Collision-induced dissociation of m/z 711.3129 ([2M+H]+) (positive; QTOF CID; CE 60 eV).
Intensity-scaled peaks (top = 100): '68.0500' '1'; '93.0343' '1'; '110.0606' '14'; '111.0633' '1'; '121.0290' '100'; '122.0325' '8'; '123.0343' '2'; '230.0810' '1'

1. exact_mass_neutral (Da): 355.1532
2. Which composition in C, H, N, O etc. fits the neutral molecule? C19H21N3O4
3. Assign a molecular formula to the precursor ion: C38H43N6O8+
4. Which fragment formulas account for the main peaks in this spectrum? 121.0290 C7H5O2+, 110.0606 C6H8NO+
5. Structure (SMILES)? Cc1cc(CN(C)C(=O)c2ccc(OCc3c(C)noc3C)cc2)no1
